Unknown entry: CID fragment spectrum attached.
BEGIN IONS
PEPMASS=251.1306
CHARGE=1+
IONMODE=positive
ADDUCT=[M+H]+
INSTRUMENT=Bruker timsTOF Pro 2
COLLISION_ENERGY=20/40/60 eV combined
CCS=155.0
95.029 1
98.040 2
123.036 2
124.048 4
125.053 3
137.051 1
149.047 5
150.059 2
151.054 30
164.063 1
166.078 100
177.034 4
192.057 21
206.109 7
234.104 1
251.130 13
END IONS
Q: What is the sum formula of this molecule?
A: C12H15FN4O
Q: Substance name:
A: (2S)-2-amino-N-(5-fluoro-1-methyl-1H-1,3-benzodiazol-2-yl)butanamide
Q: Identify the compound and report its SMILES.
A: CCC(N)C(=O)Nc1nc2cc(F)ccc2n1C
